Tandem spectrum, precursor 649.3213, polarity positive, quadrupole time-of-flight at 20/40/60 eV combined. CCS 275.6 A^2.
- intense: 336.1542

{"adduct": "[2M+Na]+", "neutral_mass": "313.1651", "formula": "C15H19N7O", "precursor_ion": "C30H38N14NaO2+", "fragments": "336.1542 C15H19N7NaO+"}
